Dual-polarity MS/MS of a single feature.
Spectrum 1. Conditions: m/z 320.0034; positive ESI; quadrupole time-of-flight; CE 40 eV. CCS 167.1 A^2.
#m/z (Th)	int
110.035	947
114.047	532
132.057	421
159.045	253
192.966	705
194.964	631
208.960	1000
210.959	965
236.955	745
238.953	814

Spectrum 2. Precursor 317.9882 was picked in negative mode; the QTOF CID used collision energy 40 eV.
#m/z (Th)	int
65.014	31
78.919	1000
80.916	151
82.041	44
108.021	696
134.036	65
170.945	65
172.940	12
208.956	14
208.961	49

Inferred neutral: 318.9961 from 320.0034 as [M+H]+, 318.9955 from 317.9882 as [M-H]-
Formula: C13H10BrN3O2
Fragments: from the [M-H]- precursor, 208.961 C9H6BrO-, 170.945 C6H4BrO-, 134.036 C6H4N3O-, 108.021 C4H2N3O-, 78.919 Br-
Smiles: O=C(Nc1cc[nH]n1)C1=Cc2cc(Br)ccc2OC1
Name: 6-bromo-N-(1H-pyrazol-3-yl)-2H-chromene-3-carboxamide
